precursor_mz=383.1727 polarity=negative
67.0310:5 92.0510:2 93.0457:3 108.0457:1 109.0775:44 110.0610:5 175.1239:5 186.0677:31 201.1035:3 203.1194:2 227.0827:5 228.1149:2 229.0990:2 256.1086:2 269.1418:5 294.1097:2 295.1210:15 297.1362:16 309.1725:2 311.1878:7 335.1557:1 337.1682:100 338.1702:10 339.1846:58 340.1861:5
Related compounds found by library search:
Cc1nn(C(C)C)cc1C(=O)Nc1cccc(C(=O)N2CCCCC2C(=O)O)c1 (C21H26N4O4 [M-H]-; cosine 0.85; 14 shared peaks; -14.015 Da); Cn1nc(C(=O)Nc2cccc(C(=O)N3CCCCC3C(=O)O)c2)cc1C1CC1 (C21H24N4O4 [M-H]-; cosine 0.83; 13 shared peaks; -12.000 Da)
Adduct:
[M-H]-
From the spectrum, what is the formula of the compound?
C20H24N4O4
What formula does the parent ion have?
C20H23N4O4-
Q: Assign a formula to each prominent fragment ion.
339.1846 C19H23N4O2-; 337.1682 C19H21N4O2-; 311.1878 C18H23N4O-; 297.1362 C16H17N4O2-; 295.1210 C16H15N4O2-; 186.0677 C10H8N3O-; 110.0610 C6H8NO-; 109.0775 C6H9N2-
Annotated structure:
CC(C)n1ccc(C(=O)Nc2cccc(C(=O)N3CCCCC3C(=O)O)c2)n1
Compound:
1-{3-[1-(propan-2-yl)-1H-pyrazole-3-amido]benzoyl}piperidine-2-carboxylic acid
MS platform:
Bruker timsTOF Pro 2
Collision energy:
40 eV
Collision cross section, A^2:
197.4
